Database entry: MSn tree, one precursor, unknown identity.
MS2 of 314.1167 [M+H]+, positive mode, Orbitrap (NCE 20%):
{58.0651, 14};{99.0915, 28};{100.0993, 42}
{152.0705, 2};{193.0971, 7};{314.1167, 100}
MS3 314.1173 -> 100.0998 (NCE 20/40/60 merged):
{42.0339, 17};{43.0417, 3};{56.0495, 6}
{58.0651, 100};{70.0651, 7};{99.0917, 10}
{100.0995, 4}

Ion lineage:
C13H20N3O4S+ -(C8H8NO4S)-> C5H12N2+
Formula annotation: C13H19N3O4S
Connectivity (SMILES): COC(=O)c1ccc(S(=O)(=O)N2CCN(C)CC2)nc1C
